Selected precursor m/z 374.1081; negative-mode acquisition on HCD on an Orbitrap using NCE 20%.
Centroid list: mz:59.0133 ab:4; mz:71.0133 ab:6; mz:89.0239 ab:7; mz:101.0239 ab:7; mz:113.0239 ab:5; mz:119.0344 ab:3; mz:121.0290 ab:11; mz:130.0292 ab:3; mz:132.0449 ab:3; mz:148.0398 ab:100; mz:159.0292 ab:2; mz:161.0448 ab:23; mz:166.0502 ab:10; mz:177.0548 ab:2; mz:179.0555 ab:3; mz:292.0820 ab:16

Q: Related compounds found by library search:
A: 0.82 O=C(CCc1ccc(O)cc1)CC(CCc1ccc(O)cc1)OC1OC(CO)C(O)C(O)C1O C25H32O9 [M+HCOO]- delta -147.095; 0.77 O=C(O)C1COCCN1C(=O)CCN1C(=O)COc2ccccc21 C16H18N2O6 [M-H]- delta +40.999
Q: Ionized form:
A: [M+HCOO]-
Q: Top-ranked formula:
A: C14H19NO8
Q: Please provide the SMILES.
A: N#CC=C1C=CC(O)C(O)C1OC1OC(CO)C(O)C(O)C1O
Q: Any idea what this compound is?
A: Lithospermoside
Q: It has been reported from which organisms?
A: Semiaquilegia adoxoides, Purshia mexicana, Tylosema fassoglense, among others
